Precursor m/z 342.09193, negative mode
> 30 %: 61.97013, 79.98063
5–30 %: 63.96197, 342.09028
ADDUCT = [M-H]-
NEUTRAL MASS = 343.0991
FORMULA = C17H17N3O3S
FRAGMENTS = 79.98063 H2NO2S-; 63.96197 O2S-; 61.97013 NOS-
GROUPS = methoxy, sulfonamide, benzene ring, pyridine
NAME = Enpp-1-IN-1
SMILES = COc1ccc2c(-c3ccc(CNS(N)(=O)=O)cc3)ccnc2c1
INSTRUMENT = Orbitrap ID-X
COLLISION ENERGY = merged NCE 15/20/60
